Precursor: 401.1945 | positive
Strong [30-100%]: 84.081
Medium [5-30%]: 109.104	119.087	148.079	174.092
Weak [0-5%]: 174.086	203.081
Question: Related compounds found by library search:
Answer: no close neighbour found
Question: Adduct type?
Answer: [M+Na]+
Question: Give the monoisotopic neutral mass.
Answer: 378.2056
Question: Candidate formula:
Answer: C22H26N4O2
Question: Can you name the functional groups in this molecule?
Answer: tertiary amine; aniline nitrogen; benzene ring
Question: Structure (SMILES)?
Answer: CCN1CC(CN(C)Cc2nc(Cc3ccccc3)no2)Oc2ccccc21
Question: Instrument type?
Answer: Bruker timsTOF Pro 2
Question: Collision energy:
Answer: 60 eV
Question: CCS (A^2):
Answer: 188.3
